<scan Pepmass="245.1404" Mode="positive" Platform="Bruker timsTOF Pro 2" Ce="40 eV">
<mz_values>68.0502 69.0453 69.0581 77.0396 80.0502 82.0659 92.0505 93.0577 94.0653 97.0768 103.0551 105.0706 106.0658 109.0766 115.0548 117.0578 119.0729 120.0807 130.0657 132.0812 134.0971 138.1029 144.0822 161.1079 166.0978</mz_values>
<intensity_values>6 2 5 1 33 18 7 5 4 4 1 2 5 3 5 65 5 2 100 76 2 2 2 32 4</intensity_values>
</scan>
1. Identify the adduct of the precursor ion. [M+H]+
2. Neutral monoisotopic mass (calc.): 244.1324
3. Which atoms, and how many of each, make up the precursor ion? C13H17N4O+
4. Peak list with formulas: 161.1079 C10H13N2+; 132.0812 C9H10N+; 130.0657 C9H8N+; 117.0578 C8H7N+; 92.0505 C6H6N+; 82.0659 C5H8N+; 80.0502 C5H6N+; 68.0502 C4H6N+
5. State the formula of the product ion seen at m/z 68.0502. C4H6N+
6. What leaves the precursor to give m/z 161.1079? C3H4N2O
7. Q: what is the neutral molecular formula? C13H16N4O
8. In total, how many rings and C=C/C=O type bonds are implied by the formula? 8
9. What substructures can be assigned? tertiary amine; pyridine; pyrrolidine
10. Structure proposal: Cc1noc(CN2CCCC2c2cccnc2)n1
11. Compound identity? 3-{1-[(3-methyl-1,2,4-oxadiazol-5-yl)methyl]pyrrolidin-2-yl}pyridine
